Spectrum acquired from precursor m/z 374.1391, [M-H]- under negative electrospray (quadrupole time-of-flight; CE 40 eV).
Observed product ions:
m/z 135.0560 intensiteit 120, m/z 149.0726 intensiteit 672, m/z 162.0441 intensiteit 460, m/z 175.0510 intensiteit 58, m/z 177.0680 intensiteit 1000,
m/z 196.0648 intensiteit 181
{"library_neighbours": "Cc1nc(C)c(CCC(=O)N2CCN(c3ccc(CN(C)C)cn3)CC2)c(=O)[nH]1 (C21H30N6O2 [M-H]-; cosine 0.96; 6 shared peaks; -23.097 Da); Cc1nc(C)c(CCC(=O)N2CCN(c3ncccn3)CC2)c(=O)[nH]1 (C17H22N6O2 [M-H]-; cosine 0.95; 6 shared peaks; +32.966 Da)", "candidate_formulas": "C18H22ClN5O2 (+0.5 ppm), C15H22F5NO4 (-1.4 ppm), C18H21F4NO3 (+1.7 ppm), C19H25N3OS2 (+6.6 ppm); 87 CHNOPSFCl formulas within 10 ppm", "formula": "C18H22ClN5O2", "rdbe": "10", "groups": "amide, pyridine, piperazine, pyrimidine, aryl chloride", "smiles": "Cc1nc(C)c(CCC(=O)N2CCN(c3ccc(Cl)cn3)CC2)c(=O)[nH]1"}
